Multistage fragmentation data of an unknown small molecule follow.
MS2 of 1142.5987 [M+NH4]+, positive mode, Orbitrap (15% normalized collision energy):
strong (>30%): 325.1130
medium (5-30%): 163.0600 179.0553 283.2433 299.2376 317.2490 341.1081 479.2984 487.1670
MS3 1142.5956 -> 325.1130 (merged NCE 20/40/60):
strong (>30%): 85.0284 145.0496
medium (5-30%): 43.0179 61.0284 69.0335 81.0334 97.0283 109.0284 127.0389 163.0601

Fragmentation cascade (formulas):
C53H92NO25+ -(C41H71NO15)-> C12H21O10+
Formula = C53H88O25
Class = Steroidal glycosides
Smiles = COC1CC(OC2CCC3(C)C(=CCC4C3CCC3(C)C(C(C)O)CCC43O)C2)OC(C)C1OC1OC(C)C(OC2OC(COC3OC(COC4OC(CO)C(O)C(O)C4O)C(O)C(O)C3O)C(O)C(O)C2O)C(OC)C1O
